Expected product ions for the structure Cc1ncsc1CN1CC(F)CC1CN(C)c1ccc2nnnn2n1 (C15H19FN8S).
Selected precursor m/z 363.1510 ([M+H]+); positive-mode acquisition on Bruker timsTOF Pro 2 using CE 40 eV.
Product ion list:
Strong: [112.0219 [C5H6NS+]]
Medium: [85.0109 93.0450 194.1097]
Weak: [66.0339 [C4H4N+] 94.0652 [C6H8N+] 102.0718 [C5H9FN+] 134.0721 149.0821]
Collision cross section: 175.6
